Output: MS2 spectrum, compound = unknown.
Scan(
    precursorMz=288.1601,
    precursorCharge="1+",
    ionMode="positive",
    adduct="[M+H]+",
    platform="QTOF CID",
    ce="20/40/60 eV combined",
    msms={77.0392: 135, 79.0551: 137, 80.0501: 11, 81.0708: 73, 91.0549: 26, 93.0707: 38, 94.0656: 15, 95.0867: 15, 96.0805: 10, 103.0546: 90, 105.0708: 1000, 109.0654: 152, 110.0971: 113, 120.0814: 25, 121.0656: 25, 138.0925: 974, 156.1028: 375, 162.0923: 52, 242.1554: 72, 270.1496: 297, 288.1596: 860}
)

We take [M+H]+, so the intact neutral weighs 288.1601 - 1.0073 = 287.1528 Da.
Of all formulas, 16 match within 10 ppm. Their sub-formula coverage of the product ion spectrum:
C17H21NO3 +2.4 ppm, 99%
C11H22N5O2P +6.0 ppm, 99%
C10H18FN7O2 +7.7 ppm, 97%
Tied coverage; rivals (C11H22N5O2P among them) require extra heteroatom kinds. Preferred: C17H21NO3, +2.4 ppm, RDBE 8.
Explained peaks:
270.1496 C17H20NO2+, loss of water (H2O)
156.1028 C8H14NO2+, loss of C9H8O
138.0925 C8H12NO+, loss of C9H10O2
109.0654 C7H9O+, loss of C10H13NO2
105.0708 C8H9+, loss of C9H13NO3
79.0551 C6H7+, loss of C11H15NO3
77.0392 C6H5+, loss of C11H17NO3; phenyl
Portions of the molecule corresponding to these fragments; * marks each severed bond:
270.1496 *C(=O)C1CC12CCN(C(=O)Cc1ccccc1C)CC2
156.1028 *N1CCC2(CC1)CC2C(=O)O
105.0708 *Cc1ccccc1C
79.0551 *c1ccccc1*
The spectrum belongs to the C17H21NO3 compound Cc1ccccc1CC(=O)N1CCC2(CC1)CC2C(=O)O.
